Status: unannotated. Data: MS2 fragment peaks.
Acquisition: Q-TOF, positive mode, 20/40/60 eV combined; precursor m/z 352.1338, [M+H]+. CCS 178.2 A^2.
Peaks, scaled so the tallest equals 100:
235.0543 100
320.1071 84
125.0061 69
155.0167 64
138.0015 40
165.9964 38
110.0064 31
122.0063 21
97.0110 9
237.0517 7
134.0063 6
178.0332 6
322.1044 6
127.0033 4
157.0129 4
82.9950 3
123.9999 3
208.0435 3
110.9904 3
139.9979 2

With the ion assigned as [M+H]+, the free molecule has mass 352.1338 - 1.0073 = 351.1265.
There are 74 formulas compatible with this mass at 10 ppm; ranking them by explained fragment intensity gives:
C16H21N3O4S +3.5 ppm, 97%
C13H22FN3O5S +0.3 ppm, 67%
C15H19FN5O2P +1.4 ppm, 57%
C16H21N3O4S explains the most fragment signal, so it is taken as the formula (+3.5 ppm, 8 rings plus double bonds).
Reading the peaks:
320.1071 C15H18N3O3S+, loss of methanol (CH4O)
165.9964 C7H4NO2S+, loss of C9H18N2O2
155.0167 C7H7O2S+, loss of C9H15N3O2
138.0015 C6H4NOS+, loss of C10H18N2O3
125.0061 C6H5OS+, loss of C10H17N3O3
Confirmed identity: 4-[3-(methoxymethyl)thiophene-2-carbonyl]-3-[5-(propan-2-yl)-1,3,4-oxadiazol-2-yl]morpholine, C16H21N3O4S, n1nc(C(C)C)oc1C1COCCN1C(=O)c1sccc1COC
